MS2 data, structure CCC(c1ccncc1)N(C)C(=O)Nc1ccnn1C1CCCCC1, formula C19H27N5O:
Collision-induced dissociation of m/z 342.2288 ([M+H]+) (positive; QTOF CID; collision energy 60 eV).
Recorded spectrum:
120.0815:100 110.0356:65 92.0508:44 80.0504:21 118.0663:15 149.1083:14 84.0568:13 107.0613:11 108.0815:11 82.0411:8 135.0922:7 122.0850:5 121.0764:4 106.0661:4 77.0402:4 91.0555:4
Collision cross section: 181.8
